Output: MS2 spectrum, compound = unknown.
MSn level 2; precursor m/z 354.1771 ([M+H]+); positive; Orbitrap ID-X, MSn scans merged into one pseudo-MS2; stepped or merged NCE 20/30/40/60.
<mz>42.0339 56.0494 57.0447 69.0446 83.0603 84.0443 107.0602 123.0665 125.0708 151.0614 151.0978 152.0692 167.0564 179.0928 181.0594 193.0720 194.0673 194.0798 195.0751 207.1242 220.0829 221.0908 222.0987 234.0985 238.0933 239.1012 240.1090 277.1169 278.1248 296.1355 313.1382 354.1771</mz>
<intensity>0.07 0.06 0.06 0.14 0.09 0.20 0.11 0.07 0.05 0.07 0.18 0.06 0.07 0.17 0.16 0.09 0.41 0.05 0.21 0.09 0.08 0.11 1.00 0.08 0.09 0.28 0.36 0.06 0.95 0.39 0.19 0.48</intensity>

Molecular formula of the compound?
C15H23N5O5
Resolved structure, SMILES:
C=CCOCC(O)Cn1c(NCC(C)O)nc2c1c(=O)[nH]c(=O)n2C
